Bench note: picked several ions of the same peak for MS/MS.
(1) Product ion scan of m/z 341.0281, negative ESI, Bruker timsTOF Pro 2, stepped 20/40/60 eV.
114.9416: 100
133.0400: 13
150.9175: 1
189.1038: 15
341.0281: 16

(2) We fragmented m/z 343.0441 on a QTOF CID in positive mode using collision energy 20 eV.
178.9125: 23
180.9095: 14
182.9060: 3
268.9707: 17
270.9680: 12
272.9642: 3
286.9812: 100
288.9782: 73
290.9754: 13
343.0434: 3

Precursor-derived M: 342.0354 from 341.0281 as [M-H]-; 342.0368 from 343.0441 as [M+H]+.
{"formula": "C15H16Cl2N2OS", "fragments": "from the [M+H]+ precursor, 286.9812 C11H9Cl2N2OS+, 268.9707 C11H7Cl2N2S+, 178.9125 C5HCl2OS+", "smiles": "CC(C)(C)Nc1ccccc1NC(=O)c1cc(Cl)sc1Cl"}
